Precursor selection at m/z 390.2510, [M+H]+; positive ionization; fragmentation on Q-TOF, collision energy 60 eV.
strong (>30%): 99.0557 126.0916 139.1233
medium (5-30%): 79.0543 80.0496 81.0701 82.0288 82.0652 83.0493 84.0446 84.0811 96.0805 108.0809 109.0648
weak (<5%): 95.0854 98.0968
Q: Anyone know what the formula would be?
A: C20H31N5O3
Q: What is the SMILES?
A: NC(=O)NC1(C(=O)N2CCCC(Cc3nc(C4CCCCCC4)no3)C2)CC1
